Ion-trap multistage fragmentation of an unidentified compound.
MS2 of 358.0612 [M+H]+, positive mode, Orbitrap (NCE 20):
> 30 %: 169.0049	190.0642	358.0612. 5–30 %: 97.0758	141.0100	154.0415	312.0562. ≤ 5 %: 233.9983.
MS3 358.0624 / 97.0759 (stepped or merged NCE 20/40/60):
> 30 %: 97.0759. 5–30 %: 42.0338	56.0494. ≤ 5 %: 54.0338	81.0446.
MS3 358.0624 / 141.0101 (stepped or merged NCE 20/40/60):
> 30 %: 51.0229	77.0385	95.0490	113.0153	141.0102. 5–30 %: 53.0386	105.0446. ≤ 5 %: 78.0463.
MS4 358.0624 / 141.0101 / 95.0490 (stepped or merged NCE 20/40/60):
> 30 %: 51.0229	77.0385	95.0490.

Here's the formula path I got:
C14H17ClN3O4S+, minus C9H8ClNO4S gives C5H9N2+
C14H17ClN3O4S+, minus C7H11N3O3S gives C7H6ClO+
{"formula": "C14H16ClN3O4S", "smiles": "Cc1cnn(C)c1S(=O)(=O)N(C)C(C(=O)O)c1ccccc1Cl"}
